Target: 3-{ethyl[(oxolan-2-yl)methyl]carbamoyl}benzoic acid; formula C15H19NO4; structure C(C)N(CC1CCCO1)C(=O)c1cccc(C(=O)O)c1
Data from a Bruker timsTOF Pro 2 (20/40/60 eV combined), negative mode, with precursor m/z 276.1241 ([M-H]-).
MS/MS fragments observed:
BIG PEAKS [30-100%]:
276.1245 [C15H18NO4-]; 232.1347 [C14H18NO2-]; 148.0771 [C9H10NO-]
MID-SIZE PEAKS [5-30%]:
190.0877 [C11H12NO2-]; 162.0922 [C10H12NO-]; 77.0398 [C6H5-]
SMALL PEAKS [0-5%]:
161.0472 [C9H7NO2-]
CCS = 170.0
